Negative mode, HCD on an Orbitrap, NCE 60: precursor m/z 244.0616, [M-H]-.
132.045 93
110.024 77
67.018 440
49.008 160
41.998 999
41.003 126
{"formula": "C13H11NO4", "precursor_ion": "C13H10NO4-", "fragments": "110.024 C5H4NO2-; 67.018 C4H3O-; 49.008 C4H-; 41.998 CNO-", "diagnostic_ions": "41.998 = cyanate", "groups": "carboxylic acid; amide; benzene ring; furan", "smiles": "Cc1ccc(C(=O)O)cc1NC(=O)c1ccco1"}
